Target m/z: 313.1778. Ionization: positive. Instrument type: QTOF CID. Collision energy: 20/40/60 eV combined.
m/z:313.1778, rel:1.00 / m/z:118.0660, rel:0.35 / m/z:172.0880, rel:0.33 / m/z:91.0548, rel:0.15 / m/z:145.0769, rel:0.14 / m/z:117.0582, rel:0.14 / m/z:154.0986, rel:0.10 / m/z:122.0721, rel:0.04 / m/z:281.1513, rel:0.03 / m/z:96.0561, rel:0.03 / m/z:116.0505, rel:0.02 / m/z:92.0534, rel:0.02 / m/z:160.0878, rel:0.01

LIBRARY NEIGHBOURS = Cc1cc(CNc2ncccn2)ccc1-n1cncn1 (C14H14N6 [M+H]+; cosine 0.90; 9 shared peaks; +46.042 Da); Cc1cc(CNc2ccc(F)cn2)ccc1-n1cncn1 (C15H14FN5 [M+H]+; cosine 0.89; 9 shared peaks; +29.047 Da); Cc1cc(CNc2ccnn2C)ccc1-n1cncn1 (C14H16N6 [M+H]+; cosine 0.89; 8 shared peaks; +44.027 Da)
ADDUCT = [M+H]+
FORMULA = C16H20N6O
DIAGNOSTIC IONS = 91.0548 = benzyl/tropylium
GROUPS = methoxy, benzene ring, pyrazole
SMILES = COCCn1ccc(NCc2ccc(-n3cncn3)c(C)c2)n1
NAME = 1-(2-methoxyethyl)-N-{[3-methyl-4-(1H-1,2,4-triazol-1-yl)phenyl]methyl}-1H-pyrazol-3-amine
